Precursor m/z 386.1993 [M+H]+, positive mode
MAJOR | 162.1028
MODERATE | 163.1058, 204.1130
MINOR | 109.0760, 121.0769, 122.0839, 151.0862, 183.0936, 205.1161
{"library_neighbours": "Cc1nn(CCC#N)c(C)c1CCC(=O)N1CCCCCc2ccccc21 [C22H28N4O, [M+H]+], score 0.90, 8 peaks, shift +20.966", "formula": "C20H24FN5O2", "smiles": "Cc1nn(CCC#N)c(C)c1CCC(=O)N(C)CC(=O)Nc1cccc(F)c1", "name": "3-[1-(2-cyanoethyl)-3,5-dimethyl-1H-pyrazol-4-yl]-N-{[(3-fluorophenyl)carbamoyl]methyl}-N-methylpropanamide", "instrument": "Bruker timsTOF Pro 2", "collision_energy": "40 eV", "ccs": "182.3"}
